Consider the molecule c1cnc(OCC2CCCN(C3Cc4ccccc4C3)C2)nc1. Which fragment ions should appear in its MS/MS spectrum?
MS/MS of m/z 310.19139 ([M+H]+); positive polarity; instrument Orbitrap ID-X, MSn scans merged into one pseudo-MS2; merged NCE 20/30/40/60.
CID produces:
44.04943 -- 0.079; 63.02283 -- 0.056; 65.03846 -- 0.080; 89.03844 -- 0.082; 91.05409 -- 0.319; 96.08069 -- 0.096; 98.09627 -- 0.079; 115.05410 -- 0.377; 117.06971 -- 0.700; 157.08847 -- 0.079; 160.11196 -- 0.186; 196.11201 -- 0.030; 212.14339 -- 0.394; 214.15903 -- 1.000; 310.19161 -- 0.152
